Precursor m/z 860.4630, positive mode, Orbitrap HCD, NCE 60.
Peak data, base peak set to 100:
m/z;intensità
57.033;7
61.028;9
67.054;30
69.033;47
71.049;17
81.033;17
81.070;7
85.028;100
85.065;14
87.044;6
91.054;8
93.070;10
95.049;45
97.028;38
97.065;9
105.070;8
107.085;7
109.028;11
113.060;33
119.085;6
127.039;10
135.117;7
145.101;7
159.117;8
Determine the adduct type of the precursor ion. [M+NH4]+. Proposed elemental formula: C42H66O17. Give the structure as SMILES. COC1CC(OC2CCC3(C)C(CCC4C3CCC3(C)C(C5=CC(=O)OC5)CCC43O)C2)OC(C)C1OC1OC(COC2OC(CO)C(O)C(O)C2O)C(O)C(O)C1O. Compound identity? Echujin. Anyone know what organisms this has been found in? Nerium oleander.
